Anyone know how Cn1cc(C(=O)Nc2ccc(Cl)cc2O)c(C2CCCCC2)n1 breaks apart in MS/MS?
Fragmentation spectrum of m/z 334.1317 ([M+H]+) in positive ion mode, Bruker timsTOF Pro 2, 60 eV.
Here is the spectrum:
# MAJOR (> 30 %)
109.040	114.011
# MODERATE (5–30 %)
82.030	83.061	83.087	99.000	123.056	126.995	138.011	142.006	166.006	194.001
CCS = 187.3
